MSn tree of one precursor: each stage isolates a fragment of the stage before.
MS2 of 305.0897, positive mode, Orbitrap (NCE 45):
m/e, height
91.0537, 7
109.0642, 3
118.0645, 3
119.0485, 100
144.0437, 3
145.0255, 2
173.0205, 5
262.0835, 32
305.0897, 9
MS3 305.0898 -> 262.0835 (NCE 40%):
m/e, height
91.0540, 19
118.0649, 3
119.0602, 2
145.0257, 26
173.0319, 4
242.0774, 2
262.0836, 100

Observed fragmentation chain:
C16H12F3N2O+ -(CHNO)-> C15H11F3N+
Which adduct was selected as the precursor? [M+H]+
Predicted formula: C16H11F3N2O
Structure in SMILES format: Cc1ccc(-c2nnc(-c3ccc(C(F)(F)F)cc3)o2)cc1
